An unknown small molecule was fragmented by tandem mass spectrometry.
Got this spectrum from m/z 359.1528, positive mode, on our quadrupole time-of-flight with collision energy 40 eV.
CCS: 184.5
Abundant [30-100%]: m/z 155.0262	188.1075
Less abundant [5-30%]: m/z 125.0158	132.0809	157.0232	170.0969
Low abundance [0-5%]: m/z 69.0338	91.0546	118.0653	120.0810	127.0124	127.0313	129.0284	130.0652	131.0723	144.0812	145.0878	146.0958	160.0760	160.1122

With [M+H]+ as the ion type, we get M = 359.1528 - 1.0073 = 358.1455.
Of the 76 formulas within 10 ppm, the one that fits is C20H23ClN2O2 (+2.0 ppm, RDBE 10).
Interpretation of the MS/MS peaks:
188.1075 C12H14NO+, loss of C8H10ClNO
170.0969 C12H12N+, loss of C8H12ClNO2
155.0262 C8H8ClO+, loss of C12H16N2O
144.0812 C10H10N+, loss of C10H14ClNO2
132.0809 C9H10N+, loss of C11H14ClNO2
127.0313 C7H8Cl+, loss of C13H16N2O2
125.0158 C7H6Cl+, loss of C13H18N2O2; chlorobenzyl
The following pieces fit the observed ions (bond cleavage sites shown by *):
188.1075 *C(C)c1cccc(N2CCCC2=O)c1
155.0262 *Cc1c(Cl)cccc1OC
132.0809 *CNC(C)c1cccc(*)c1
127.0313 *Cc1c(*)cccc1Cl
The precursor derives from 1-[3-(1-{[(2-chloro-6-methoxyphenyl)methyl]amino}ethyl)phenyl]pyrrolidin-2-one (C20H23ClN2O2), SMILES C1CCC(=O)N1c1cccc(C(C)NCc2c(Cl)cccc2OC)c1.
